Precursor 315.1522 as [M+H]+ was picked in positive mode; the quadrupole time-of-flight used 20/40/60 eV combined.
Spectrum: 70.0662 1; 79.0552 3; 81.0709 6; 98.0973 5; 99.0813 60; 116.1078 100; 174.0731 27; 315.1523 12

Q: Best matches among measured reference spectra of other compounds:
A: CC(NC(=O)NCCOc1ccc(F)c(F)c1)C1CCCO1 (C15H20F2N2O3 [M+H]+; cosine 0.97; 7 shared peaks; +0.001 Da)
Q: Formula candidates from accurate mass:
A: C15H20F2N2O3 (+2.3 ppm), C9H22N4O8 (+3.7 ppm), C11H19FN8S (+3.8 ppm), C19H23O2P (+4.3 ppm); 38 CHNOPSFCl formulas within 10 ppm
Q: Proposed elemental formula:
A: C15H20F2N2O3
Q: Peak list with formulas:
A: 174.0731 C8H10F2NO+; 116.1078 C6H14NO+; 99.0813 C6H11O+; 98.0973 C6H12N+; 81.0709 C6H9+
Q: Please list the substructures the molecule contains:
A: urea; benzene ring; aryl fluoride
Q: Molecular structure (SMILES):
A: CC(NC(=O)NCCOc1ccc(F)cc1F)C1CCCO1
